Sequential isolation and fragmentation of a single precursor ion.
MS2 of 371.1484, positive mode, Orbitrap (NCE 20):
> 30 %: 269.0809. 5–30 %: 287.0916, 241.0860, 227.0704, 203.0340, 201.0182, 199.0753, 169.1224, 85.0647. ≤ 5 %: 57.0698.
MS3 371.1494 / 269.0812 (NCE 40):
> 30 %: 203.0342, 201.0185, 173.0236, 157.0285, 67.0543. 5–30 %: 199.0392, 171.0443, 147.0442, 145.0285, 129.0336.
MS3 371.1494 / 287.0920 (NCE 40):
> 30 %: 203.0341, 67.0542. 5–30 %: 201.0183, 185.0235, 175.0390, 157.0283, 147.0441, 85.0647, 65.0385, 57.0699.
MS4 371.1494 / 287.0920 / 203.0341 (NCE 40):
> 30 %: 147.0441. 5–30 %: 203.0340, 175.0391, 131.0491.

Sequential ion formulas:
C21H23O6+, minus C5H10O2 gives C16H13O4+
C21H23O6+, minus C5H8O gives C16H15O5+, minus C5H8O gives C11H7O4+
ADDUCT	[M+H-H2O]+
FORMULA	C21H24O7
CLASS	Phenylpropanoids and polyketides > Coumarins and derivatives > Furanocoumarins
NAME	Heraclenol 2'-O-isovalerate
SMILES	C(C)(C)CC(=O)OC(COc1c2occc2cc2ccc(=O)oc12)C(C)(C)O
